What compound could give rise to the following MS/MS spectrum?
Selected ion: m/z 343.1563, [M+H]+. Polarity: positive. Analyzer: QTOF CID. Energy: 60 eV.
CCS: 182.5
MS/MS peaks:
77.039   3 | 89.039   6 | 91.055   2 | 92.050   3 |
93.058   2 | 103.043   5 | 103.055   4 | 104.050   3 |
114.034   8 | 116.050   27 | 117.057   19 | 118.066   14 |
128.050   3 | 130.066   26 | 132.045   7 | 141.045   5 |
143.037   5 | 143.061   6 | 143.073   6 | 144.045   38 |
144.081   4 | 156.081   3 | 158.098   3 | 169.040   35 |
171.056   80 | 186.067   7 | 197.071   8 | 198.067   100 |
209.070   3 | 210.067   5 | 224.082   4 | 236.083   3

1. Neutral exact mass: 342.1481
2. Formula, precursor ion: C21H19N4O+
3. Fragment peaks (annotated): 198.067 C11H8N3O+, 171.056 C10H7N2O+, 169.040 C10H5N2O+, 130.066 C9H8N+, 116.050 C8H6N+
4. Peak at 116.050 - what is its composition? C8H6N+
5. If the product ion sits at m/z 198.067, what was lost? C10H11N
6. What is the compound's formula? C21H18N4O
7. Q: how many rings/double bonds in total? 15
8. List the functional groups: aniline nitrogen, benzene ring, pyridine, furan, pyrimidine
9. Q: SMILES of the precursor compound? c1cncc(C2N(c3ncnc4c3oc3ccccc34)CC23CCC3)c1
